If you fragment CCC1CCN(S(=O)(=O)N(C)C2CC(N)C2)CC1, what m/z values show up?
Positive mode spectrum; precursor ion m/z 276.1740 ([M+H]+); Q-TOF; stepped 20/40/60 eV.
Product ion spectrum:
strong (>30%): 70.065 114.129 163.055 259.148 276.174
medium (5-30%): 84.081 112.113 207.117
weak (<5%): 82.066 83.086 148.044 160.078 261.146
